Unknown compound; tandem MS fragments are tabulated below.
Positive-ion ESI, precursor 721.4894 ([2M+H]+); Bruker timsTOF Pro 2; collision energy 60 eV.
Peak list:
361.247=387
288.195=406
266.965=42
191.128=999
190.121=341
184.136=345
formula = C21H32N2O3
smiles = CCC1CC(C(=O)N(C)CC2OCCN(C)C2c2ccccc2)CCO1
name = 2-ethyl-N-methyl-N-{[(2S,3S)-4-methyl-3-phenylmorpholin-2-yl]methyl}oxane-4-carboxamide
